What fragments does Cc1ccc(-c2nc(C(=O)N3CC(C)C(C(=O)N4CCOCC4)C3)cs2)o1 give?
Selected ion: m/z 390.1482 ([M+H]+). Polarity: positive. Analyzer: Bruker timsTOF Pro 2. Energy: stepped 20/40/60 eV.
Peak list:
>30%: 390.1501 [C19H24N3O4S+]	192.0125 [C9H6NO2S+]	120.0450 [C7H6NO+]. 5-30%: 303.0808 [C15H15N2O3S+]	164.0173 [C8H6NOS+]. <5%: 210.0227.
CCS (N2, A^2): 191.2
